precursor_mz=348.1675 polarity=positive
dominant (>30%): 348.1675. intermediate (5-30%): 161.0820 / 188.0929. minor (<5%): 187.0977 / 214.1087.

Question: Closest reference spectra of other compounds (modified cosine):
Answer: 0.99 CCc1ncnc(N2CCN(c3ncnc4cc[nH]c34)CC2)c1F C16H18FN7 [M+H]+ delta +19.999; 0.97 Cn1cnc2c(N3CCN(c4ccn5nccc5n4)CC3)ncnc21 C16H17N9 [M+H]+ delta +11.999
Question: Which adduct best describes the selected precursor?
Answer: [M+H]+
Question: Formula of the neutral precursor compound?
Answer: C17H17N9
Question: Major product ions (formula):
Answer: 188.0929 C9H10N5+; 161.0820 C8H9N4+
Question: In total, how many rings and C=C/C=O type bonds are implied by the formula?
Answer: 14
Question: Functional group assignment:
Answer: piperazine, pyrazole, pyrimidine
Question: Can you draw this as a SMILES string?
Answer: c1cnn(-c2cc(N3CCN(c4nccn5nccc45)CC3)ncn2)c1
Question: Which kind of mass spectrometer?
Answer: Orbitrap ID-X
Question: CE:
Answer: NCE 20
